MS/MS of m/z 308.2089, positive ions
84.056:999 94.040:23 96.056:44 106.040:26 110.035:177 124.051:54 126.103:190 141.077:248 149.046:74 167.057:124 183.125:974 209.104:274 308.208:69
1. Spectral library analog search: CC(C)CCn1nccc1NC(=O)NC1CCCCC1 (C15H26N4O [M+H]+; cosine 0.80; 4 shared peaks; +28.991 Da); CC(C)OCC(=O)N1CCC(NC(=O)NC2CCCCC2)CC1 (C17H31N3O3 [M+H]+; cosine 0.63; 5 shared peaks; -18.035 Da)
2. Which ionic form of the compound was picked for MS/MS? [M+H]+
3. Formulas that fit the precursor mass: C15H25N5O2 (+2.6 ppm), C13H30N3O3P (-2.8 ppm), C15H33NOS2 (+4.1 ppm), C12H29N5O2S (-8.4 ppm); 9 CHNOPSFCl formulas within 10 ppm
4. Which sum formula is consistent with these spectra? C15H25N5O2
5. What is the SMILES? C1CCC(NC(=O)NCC(=O)Nc2ccnn2C(C)C)CC1
6. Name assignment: 2-[(cyclohexylcarbamoyl)amino]-N-[1-(propan-2-yl)-1H-pyrazol-5-yl]acetamide
7. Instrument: Bruker timsTOF Pro 2
8. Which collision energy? stepped 20/40/60 eV
9. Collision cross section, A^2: 179.7
